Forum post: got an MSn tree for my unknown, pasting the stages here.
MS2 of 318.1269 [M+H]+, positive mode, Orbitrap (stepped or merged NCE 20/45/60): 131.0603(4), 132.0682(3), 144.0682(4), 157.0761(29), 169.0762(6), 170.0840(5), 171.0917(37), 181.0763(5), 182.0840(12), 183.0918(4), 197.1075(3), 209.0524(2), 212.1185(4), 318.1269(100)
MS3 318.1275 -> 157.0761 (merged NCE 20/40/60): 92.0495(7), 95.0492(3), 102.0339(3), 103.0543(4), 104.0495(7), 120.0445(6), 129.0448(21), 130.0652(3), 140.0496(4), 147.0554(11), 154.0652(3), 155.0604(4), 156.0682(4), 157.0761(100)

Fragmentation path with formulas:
C16H20N3O2S+ -(C6H11NO2S)-> C10H9N2+
Formula	C16H19N3O2S
Smiles	O=S(=O)(C1CC1)N1CCC(c2ccc3cccnc3n2)CC1
Name	2-[1-(cyclopropanesulfonyl)piperidin-4-yl]-1,8-naphthyridine
